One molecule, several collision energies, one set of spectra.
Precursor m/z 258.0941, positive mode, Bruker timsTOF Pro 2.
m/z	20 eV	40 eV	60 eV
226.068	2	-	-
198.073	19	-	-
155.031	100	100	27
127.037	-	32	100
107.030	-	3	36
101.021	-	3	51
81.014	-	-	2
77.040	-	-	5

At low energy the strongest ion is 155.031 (C8H5F2O+), but at high energy 127.037 (C7H5F2+) outgrows it.
- Which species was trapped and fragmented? [M+H]+
- Interpreted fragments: 198.073 C10H10F2NO+, 155.031 C8H5F2O+, 127.037 C7H5F2+
- Predicted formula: C12H13F2NO3
- Predicted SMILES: COC(=O)C(C)NC(=O)c1cc(C)c(F)cc1F
